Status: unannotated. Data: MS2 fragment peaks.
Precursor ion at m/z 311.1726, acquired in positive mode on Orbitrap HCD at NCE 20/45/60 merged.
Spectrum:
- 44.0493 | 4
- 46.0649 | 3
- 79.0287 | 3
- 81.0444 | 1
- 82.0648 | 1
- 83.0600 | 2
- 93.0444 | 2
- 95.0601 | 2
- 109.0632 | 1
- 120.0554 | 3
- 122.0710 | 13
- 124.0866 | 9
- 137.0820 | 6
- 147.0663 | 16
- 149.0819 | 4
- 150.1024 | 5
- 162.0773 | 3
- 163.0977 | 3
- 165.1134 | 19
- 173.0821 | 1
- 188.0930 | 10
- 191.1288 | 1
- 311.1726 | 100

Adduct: [M+H]+
Formula: C15H18N8
Smiles: c1(N2CCN(c3ccc(N(C)C)nn3)CC2)nccnc1C#N
